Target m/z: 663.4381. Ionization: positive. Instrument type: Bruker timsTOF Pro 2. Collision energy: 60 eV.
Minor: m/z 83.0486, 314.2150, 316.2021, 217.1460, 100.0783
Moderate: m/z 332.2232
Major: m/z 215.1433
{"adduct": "[2M+H]+", "formula": "C20H29NO3", "precursor_ion": "C40H59N2O6+", "smiles": "CC1(C)CCC(C)(C)c2cc(C(=O)NCC3(O)CCOC3)ccc21"}
